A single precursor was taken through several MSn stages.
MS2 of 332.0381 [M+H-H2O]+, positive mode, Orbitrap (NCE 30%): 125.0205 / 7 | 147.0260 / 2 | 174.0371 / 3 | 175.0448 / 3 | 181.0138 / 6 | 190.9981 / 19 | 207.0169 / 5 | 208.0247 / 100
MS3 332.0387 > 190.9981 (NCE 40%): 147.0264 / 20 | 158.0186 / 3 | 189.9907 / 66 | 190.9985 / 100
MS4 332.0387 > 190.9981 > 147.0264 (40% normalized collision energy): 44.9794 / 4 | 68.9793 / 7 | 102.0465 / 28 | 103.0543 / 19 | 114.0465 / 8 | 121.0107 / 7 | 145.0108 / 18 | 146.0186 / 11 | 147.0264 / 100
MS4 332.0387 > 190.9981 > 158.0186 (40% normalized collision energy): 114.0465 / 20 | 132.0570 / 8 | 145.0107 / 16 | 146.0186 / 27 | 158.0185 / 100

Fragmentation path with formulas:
C14H13F3NOS2+ -(C4H6F3NO)-> C10H7S2+ -(CS)-> C9H7S+
C14H13F3NOS2+ -(C4H6F3NO)-> C10H7S2+ -(HS)-> C10H6S+
{"formula": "C14H14F3NO2S2", "smiles": "O=C(CCC(F)(F)F)NCC(O)c1ccc(-c2ccsc2)s1"}
